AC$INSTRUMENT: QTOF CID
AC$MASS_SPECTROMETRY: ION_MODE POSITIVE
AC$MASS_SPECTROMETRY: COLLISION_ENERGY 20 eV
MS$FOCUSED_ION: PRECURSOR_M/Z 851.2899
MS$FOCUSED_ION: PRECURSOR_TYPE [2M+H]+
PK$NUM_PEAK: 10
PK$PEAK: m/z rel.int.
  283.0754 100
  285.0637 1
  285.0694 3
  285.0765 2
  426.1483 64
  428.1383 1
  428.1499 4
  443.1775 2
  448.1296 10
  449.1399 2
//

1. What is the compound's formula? C22H23N3O4S
2. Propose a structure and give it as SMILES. CN(CC(=O)Nc1cccc2ccccc12)C(=O)c1cccc(S(=O)(=O)N(C)C)c1
